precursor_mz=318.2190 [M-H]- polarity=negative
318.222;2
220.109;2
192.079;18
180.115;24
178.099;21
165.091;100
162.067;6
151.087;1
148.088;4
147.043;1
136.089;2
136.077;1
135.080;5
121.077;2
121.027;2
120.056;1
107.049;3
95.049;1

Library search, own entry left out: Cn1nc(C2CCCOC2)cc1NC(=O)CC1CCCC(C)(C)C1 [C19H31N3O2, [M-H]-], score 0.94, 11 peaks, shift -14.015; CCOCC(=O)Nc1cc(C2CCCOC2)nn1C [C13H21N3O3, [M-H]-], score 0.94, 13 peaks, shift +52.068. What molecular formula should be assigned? C18H29N3O2. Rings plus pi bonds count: 6. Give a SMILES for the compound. CC1CCCC(CC(=O)Nc2cc(C3CCCOC3)nn2C)C1. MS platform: Bruker timsTOF Pro 2. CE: 60 eV. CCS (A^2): 193.0.
